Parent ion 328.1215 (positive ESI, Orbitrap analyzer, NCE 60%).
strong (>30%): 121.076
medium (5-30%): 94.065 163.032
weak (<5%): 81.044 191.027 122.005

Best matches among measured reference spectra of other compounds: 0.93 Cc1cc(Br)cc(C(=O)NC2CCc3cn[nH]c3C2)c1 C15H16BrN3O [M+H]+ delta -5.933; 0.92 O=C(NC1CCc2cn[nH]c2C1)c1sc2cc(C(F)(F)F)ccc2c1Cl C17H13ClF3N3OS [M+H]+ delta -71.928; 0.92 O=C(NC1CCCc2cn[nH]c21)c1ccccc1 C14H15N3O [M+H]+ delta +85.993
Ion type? [M+H]+
What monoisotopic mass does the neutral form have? 327.1154
Which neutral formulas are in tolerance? C10H20Cl2FN7 (+0.3 ppm), C16H17N5OS (-3.5 ppm), C16H22FNOS2 (+4.7 ppm); 24 CHNOPSFCl formulas within 5 ppm
Which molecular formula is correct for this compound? C16H17N5OS
Annotated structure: Cc1nc(-n2cccc2)sc1C(=O)NC1CCn2nccc2C1
